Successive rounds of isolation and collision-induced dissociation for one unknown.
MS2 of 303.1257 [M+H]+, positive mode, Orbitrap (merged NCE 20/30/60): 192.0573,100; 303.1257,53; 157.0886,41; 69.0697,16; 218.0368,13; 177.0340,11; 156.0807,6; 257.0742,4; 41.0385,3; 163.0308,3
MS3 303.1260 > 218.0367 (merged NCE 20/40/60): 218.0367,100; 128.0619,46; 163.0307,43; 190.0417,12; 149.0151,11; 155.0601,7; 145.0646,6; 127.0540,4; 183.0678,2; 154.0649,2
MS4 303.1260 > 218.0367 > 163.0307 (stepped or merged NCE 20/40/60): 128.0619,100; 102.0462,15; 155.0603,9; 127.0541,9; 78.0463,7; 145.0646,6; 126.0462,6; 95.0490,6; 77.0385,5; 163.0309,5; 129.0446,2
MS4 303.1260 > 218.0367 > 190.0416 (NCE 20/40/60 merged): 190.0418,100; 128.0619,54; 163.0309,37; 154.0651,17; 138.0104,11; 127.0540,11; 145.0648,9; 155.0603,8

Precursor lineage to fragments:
C17H20ClN2O+ -(C5H11N)-> C12H9ClNO+ -(C2HNO)-> C10H8Cl+
C17H20ClN2O+ -(C5H11N)-> C12H9ClNO+ -(CO)-> C11H9ClN+
Q: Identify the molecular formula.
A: C17H19ClN2O
Q: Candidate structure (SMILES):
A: Cc1[nH]c(-c2ccc(Cl)cc2)cc1C(=O)NC1CCCC1
Q: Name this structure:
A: 5-(4-chlorophenyl)-N-cyclopentyl-2-methyl-1H-pyrrole-3-carboxamide
